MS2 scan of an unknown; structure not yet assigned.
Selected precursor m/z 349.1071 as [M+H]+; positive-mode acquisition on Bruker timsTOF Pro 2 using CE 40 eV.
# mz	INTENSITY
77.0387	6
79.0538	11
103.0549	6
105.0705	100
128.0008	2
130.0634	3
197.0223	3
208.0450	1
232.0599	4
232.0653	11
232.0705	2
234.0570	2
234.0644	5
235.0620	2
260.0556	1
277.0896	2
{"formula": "C16H17ClN4O3", "smiles": "O=C(O)CCNC(=O)c1nc(NCCc2ccccc2)ncc1Cl", "name": "3-({5-chloro-2-[(2-phenylethyl)amino]pyrimidin-4-yl}formamido)propanoic acid"}
